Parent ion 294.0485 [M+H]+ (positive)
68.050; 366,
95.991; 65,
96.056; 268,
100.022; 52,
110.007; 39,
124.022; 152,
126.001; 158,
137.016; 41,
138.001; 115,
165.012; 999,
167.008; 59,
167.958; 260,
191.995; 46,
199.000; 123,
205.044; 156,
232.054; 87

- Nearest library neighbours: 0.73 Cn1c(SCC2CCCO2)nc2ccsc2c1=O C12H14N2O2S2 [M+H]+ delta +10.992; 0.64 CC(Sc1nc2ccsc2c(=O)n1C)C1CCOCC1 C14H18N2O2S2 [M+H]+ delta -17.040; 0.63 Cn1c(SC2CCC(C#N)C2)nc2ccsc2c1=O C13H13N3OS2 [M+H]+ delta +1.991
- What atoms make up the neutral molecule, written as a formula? C11H11N5OS2
- Identify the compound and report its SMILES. Cn1c(SCCc2c[nH]nn2)nc2ccsc2c1=O
- Instrument: Bruker timsTOF Pro 2
- Which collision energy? 40 eV
- CCS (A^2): 159.0
